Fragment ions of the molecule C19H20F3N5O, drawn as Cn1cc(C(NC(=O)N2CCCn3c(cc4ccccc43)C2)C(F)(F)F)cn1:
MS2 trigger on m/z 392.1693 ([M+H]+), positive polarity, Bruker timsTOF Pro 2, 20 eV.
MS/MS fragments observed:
83.0613/22
144.0817/305
163.0487/470
170.0973/248
187.1237/161
213.1031/945
229.1212/30
267.1107/22
290.1106/32
306.1216/72
310.1170/556
332.1370/29
349.1645/77
375.1431/812
392.1698/999
